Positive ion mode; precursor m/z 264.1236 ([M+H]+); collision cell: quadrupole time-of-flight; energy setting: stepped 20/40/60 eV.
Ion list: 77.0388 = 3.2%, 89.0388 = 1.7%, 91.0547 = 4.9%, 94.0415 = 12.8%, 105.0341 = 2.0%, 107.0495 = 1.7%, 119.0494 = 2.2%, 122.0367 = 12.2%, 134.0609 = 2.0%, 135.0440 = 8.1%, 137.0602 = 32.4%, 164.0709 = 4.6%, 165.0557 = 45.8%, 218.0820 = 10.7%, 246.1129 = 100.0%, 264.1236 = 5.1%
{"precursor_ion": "C14H18NO4+", "fragments": "246.1129 C14H16NO3+, 165.0557 C9H9O3+, 137.0602 C8H9O2+, 122.0367 C7H6O2+, 94.0415 C6H6O+", "neutral_losses": "H2O (water) to 246.1129", "formula": "C14H17NO4", "groups": "carboxylic acid, amide, methoxy, benzene ring", "smiles": "COc1cc(CNC(=O)C2CCC2)ccc1C(=O)O"}
